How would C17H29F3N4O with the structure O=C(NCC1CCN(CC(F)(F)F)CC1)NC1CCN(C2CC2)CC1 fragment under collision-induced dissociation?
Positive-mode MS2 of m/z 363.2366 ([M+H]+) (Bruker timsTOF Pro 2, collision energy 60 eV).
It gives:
70.0671 = 3 [C4H8N+]
79.0550 = 2
80.0507 = 6
81.0711 = 3 [C6H9+]
82.0663 = 11 [C5H8N+]
84.0817 = 7 [C5H10N+]
92.0315 = 3 [C3H4F2N+]
94.0660 = 3
96.0818 = 19 [C6H10N+]
109.0897 = 3
110.0223 = 4 [C3H3F3N+]
112.0376 = 11 [C3H5F3N+]
122.0971 = 15
124.1129 = 100 [C8H14N+]
125.0715 = 7 [C6H9N2O+]
126.0530 = 27 [C4H7F3N+]
138.0532 = 6 [C5H7F3N+]
152.0688 = 5 [C6H9F3N+]
167.1187 = 29 [C9H15N2O+]
180.1005 = 62 [C8H13F3N+]
